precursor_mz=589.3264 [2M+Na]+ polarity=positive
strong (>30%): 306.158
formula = C17H21N3O
fragments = 306.158 C17H21N3NaO+
instrument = Bruker timsTOF Pro 2
collision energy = 20/40/60 eV combined
ccs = 240.9
